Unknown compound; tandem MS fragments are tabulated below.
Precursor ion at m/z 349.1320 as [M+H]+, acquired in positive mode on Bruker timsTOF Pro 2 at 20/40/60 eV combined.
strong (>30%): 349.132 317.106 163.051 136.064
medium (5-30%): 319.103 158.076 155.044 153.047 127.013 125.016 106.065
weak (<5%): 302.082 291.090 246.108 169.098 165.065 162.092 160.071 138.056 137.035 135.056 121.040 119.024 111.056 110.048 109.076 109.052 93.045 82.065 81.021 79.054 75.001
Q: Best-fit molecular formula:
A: C18H21ClN2O3
Q: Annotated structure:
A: COCCn1cc(NC(=O)C(C)(C)c2cccc(Cl)c2)ccc1=O
Q: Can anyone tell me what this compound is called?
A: 2-(3-chlorophenyl)-N-[1-(2-methoxyethyl)-6-oxo-1,6-dihydropyridin-3-yl]-2-methylpropanamide
